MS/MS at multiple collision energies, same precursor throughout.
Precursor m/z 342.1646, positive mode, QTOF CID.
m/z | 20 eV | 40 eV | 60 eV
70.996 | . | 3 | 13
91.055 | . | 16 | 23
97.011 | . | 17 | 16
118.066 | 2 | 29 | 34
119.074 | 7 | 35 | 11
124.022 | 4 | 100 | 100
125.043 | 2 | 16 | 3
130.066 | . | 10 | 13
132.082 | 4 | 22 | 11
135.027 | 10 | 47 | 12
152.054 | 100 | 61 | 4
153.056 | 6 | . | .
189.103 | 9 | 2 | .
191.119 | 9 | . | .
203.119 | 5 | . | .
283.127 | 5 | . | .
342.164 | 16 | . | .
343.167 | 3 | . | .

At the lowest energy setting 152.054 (C8H10NS+) is the base peak; at the highest, 124.022 (C6H6NS+) is.
Which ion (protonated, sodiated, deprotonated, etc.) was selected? [M+H]+
Main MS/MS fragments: 152.054 C8H10NS+; 135.027 C8H7S+; 132.082 C9H10N+; 130.066 C9H8N+; 124.022 C6H6NS+; 119.074 C8H9N+; 118.066 C8H8N+; 91.055 C7H7+
Which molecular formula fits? C19H23N3OS
Can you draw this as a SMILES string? CNC(=O)C1Cc2ccccc2CN1Cc1cnc(C2CCC2)s1
